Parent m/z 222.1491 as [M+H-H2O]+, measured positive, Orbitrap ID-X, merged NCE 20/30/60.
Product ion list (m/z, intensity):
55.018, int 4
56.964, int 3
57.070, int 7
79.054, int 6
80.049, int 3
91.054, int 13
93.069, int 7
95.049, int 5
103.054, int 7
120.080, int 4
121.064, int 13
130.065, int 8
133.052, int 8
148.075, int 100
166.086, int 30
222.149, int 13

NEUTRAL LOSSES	C4H8 (butene) to 166.086
FORMULA	C13H21NO3
CLASS	Benzenoids > Benzene and substituted derivatives > Benzyl alcohols
GROUPS	phenol; alcohol; secondary amine; benzene ring
SMILES	CC(C)(C)NCC(O)c1ccc(O)c(CO)c1
NAME	Salbutamol
